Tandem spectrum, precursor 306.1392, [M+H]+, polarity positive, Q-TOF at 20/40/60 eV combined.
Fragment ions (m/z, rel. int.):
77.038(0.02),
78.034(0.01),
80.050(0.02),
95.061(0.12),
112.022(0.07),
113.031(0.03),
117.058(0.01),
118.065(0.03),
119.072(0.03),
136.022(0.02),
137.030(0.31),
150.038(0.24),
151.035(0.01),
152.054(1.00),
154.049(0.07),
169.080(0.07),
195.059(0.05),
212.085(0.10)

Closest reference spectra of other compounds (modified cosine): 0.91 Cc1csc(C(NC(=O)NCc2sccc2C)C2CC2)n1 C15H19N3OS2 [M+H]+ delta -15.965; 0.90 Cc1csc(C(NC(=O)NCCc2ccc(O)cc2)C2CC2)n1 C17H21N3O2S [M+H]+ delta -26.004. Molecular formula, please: C14H19N5OS. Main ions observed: 152.054 C8H10NS+; 150.038 C8H8NS+; 137.030 C7H7NS+. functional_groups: urea; pyrazole; thiazole. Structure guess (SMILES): Cc1csc(C(NC(=O)NCc2c[nH]nc2C)C2CC2)n1.
